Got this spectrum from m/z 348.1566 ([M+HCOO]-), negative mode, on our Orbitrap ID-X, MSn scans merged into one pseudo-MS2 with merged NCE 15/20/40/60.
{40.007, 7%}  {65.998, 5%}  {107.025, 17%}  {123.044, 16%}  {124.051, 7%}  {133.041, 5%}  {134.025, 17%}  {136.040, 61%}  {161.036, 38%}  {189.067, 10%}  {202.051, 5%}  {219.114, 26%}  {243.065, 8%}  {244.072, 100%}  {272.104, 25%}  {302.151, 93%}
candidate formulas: C16H21N3O3 (+0.3 ppm), C12H25F3NO2P (+3.0 ppm), C13H22FN3O4 (-3.4 ppm); 11 CHNOPSFCl formulas within 5 ppm
formula: C16H21N3O3
groups: benzene ring; pyrimidine
smiles: CCOc1ccc(CNc2nc(=O)cc(C)[nH]2)cc1OCC
